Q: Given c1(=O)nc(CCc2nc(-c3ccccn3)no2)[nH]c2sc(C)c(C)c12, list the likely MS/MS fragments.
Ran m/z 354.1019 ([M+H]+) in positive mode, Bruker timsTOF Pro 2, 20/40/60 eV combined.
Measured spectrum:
# 30-100%
207.0596	354.1023
# 5-30%
105.0456	120.0568	126.0381	154.0332	166.0333	189.0490	193.0440	233.0386	235.0546
# 0-5%
78.0346	164.0537	195.0594	205.0439
CCS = 177.4
